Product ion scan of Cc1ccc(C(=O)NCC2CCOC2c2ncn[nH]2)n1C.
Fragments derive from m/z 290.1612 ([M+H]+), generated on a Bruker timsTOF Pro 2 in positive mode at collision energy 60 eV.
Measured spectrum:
65.0387:34 67.0544:101 77.0388:63 78.0341:56 93.0574:45 94.0652:305 96.0809:26 122.0603:999
